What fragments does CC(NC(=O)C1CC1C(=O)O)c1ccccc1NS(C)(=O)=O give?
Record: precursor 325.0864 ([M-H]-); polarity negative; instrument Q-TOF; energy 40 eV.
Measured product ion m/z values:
78.9862, 20 "CH3O2S-" | 84.0457, 61 "C4H6NO-" | 116.0507, 13 "C8H6N-" | 118.0662, 18 "C8H8N-" | 128.0355, 77 "C5H6NO3-" | 170.0279, 11 "C7H8NO2S-" | 196.0442, 100 "C9H10NO2S-" | 213.0708, 20 "C9H13N2O2S-"
Collision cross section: 169.1
